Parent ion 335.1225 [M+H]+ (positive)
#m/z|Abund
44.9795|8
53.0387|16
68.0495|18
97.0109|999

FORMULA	C17H19FN2O2S
SMILES	C(c1ccsc1)N1CCC(NC(=O)COc2ccc(F)cc2)C1
NAME	2-(4-fluorophenoxy)-N-{1-[(thiophen-3-yl)methyl]pyrrolidin-3-yl}acetamide
INSTRUMENT	Orbitrap ID-X
COLLISION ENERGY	60% (normalized)
